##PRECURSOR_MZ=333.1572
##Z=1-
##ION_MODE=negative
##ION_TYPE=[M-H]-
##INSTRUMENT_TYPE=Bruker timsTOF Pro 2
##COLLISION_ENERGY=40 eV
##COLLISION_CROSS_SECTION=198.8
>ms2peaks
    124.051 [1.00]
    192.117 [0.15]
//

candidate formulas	C16H22N4O4 (+1.1 ppm), C12H26F3N2O3P (+3.5 ppm), C18H29Cl2F (+4.3 ppm), C11H22F4N4O3 (+5.0 ppm), C10H24F2N4O6 (-5.7 ppm); 34 CHNOPSFCl formulas within 10 ppm
formula	C16H22N4O4
fragments	124.051 C5H6N3O-
smiles	COc1ccnc(N2CCC(C(=O)N3CCC(C(=O)O)C3)CC2)n1
name	1-[1-(4-methoxypyrimidin-2-yl)piperidine-4-carbonyl]pyrrolidine-3-carboxylic acid
